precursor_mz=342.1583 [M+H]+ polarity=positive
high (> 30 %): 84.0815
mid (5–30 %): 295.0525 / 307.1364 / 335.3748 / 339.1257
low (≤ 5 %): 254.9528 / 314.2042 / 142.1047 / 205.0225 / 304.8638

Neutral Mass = 341.1506
Candidate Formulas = C16H24ClN3O3 (+1.2 ppm), C14H26ClF2N3S (+1.8 ppm), C15H29Cl2NO3 (-4.2 ppm), C9H20F5N5O3 (+7.0 ppm); 43 CHNOPSFCl formulas within 10 ppm
Formula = C16H24ClN3O3
Fragments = 84.0815 C5H10N+
Groups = amide, alcohol, tertiary amine, aniline nitrogen, benzene ring, morpholine, aryl chloride
Smiles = O=C(NCCCO)c1ccc(NCCN2CCOCC2)c(Cl)c1
Name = 3-chloro-N-(3-hydroxypropyl)-4-{[2-(morpholin-4-yl)ethyl]amino}benzamide
Instrument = Bruker timsTOF Pro 2
Collision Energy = 60 eV
Ccs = 261.4
